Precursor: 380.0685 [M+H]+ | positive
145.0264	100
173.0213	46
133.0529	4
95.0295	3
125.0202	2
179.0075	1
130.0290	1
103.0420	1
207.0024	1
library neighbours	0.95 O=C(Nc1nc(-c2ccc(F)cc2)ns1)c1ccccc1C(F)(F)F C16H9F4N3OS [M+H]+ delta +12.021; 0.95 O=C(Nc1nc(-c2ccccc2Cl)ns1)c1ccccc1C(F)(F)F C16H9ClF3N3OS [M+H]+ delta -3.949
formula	C17H12F3N3O2S
smiles	COc1ccc(-c2nsc(NC(=O)c3ccccc3C(F)(F)F)n2)cc1
instrument	Bruker timsTOF Pro 2
collision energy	60 eV
ccs	181.9
